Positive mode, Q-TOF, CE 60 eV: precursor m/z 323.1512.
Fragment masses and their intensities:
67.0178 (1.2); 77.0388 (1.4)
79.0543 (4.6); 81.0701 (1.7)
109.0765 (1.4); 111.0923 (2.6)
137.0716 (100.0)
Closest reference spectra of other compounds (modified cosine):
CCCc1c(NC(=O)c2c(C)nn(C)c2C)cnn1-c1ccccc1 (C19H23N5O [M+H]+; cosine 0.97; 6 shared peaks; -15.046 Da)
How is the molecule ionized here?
[M+H]+
Best-fit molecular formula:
C18H18N4O2
Determine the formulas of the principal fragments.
137.0716 C7H9N2O+, 79.0543 C6H7+
Structure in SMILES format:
Cc1nn(C)c(C)c1C(=O)Nc1cccc(Oc2ccccn2)c1
